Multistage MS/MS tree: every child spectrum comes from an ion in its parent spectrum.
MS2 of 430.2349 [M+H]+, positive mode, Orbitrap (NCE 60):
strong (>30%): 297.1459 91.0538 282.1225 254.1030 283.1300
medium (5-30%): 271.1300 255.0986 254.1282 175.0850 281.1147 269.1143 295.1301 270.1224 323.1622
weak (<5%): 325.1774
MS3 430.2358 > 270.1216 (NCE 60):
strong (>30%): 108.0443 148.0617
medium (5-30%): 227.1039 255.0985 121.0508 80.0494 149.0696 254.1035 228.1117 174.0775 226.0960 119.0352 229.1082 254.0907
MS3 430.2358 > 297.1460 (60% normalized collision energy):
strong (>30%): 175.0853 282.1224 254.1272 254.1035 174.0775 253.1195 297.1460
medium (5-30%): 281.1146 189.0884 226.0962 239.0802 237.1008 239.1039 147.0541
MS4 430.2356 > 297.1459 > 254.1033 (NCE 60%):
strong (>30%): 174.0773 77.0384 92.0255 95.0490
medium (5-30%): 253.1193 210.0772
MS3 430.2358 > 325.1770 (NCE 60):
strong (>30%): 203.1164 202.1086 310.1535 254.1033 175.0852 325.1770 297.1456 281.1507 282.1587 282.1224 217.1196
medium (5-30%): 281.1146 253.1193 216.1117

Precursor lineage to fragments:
C24H28N7O+ -(C11H14N)-> C13H14N6O+
C24H28N7O+ -(C9H11N)-> C15H17N6O+ -(C2H5N)-> C13H12N5O+
C24H28N7O+ -(C7H7N)-> C17H21N6O+
formula	C24H27N7O
smiles	c1(Nc2ccc(OC)cc2)nc(N2CCN(Cc3ccccc3)CC2)nc2c1cnn2C
